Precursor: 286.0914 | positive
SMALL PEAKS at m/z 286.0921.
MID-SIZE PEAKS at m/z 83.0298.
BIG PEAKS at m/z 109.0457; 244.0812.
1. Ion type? [M+H]+
2. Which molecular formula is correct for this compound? C13H16FNO3S
3. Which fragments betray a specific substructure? 109.0457 = fluorobenzyl
4. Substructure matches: amide, sulfone, benzene ring, aryl fluoride
5. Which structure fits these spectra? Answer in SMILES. CC(=O)N(Cc1ccccc1F)C1CCS(=O)(=O)C1
6. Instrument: Bruker timsTOF Pro 2
7. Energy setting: 20/40/60 eV combined
8. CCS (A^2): 156.7
